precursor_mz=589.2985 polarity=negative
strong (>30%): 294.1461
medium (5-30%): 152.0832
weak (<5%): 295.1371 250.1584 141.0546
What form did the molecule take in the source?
[2M-H]-
Molecule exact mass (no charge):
295.1532
Top-ranked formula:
C14H21N3O4
Best-matching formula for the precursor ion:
C28H41N6O8-
Annotated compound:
2-[4-(3-ethyl-1-methyl-1H-pyrazole-5-amido)oxan-4-yl]acetic acid
Compound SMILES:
CCc1cc(C(=O)NC2(CC(=O)O)CCOCC2)n(C)n1
Which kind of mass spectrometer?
Bruker timsTOF Pro 2
Which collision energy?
40 eV
CCS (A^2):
276.1
